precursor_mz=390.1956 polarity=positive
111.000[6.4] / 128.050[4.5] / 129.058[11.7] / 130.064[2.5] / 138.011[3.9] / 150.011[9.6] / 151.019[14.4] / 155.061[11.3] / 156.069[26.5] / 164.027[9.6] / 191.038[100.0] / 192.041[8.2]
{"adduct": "[M+H]+", "formula": "C21H28ClN3O2", "precursor_ion": "C21H29ClN3O2+", "fragments": "191.038 C10H8ClN2+; 156.069 C10H8N2+; 111.000 C6H4Cl+", "groups": "tertiary amine, benzene ring, piperidine, pyrazole, aryl chloride", "smiles": "Clc1ccc(-n2ccc(CN3CCC(OCC4CCCCO4)CC3)n2)cc1", "instrument": "Bruker timsTOF Pro 2", "collision_energy": "60 eV"}
